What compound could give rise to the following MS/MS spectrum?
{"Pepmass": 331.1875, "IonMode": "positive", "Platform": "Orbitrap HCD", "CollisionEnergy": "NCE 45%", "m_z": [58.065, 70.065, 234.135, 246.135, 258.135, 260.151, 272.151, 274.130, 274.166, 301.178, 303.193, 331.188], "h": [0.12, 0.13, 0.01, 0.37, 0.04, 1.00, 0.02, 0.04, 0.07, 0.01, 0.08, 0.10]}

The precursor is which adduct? [M+H]+
Assigned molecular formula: C16H22N6O2
Please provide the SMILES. C1C(=O)N(C)CCN1c1cc(N2CCC3(CNC(=O)C3)C2)ncn1
